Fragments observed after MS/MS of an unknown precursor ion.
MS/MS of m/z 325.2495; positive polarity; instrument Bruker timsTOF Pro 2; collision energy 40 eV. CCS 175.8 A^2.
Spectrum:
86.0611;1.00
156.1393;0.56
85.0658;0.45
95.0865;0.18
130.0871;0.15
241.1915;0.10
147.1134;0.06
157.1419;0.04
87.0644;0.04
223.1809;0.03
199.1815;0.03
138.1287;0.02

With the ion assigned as [M+H]+, the free molecule has mass 325.2495 - 1.0073 = 324.2422.
12 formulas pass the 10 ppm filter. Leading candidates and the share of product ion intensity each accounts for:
C18H32N2O3 +2.9 ppm, 97%
C12H33N6O2P +6.1 ppm, 90%
C11H29FN8O2 +7.6 ppm, 90%
Formula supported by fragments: C18H32N2O3, +2.9 ppm, RDBE 4.
Top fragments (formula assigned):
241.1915 C13H25N2O2+, loss of C5H8O
223.1809 C13H23N2O+, loss of C5H10O2
199.1815 C11H23N2O+, loss of C7H10O2
156.1393 C9H18NO+, loss of C9H15NO2
147.1134 C6H15N2O2+, loss of C12H18O
130.0871 C6H12NO2+, loss of C12H21NO
95.0865 C7H11+, loss of C11H22N2O3
86.0611 C4H8NO+, loss of C14H25NO2
85.0658 C5H9O+, loss of C13H24N2O2
Substructures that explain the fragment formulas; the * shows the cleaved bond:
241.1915 *OCCN1CCN(C(C)=O)C2(CCCCC2)C1
223.1809 *CCN1CCN(C(C)=O)C2(CCCCC2)C1
199.1815 *OCCN1CCN(*)C2(CCCCC2)C1
95.0865 *CC1(*)CCCCC1
Structure: CC(=O)N1CCN(CCOC2CCCCO2)CC12CCCCC2 (C18H32N2O3).
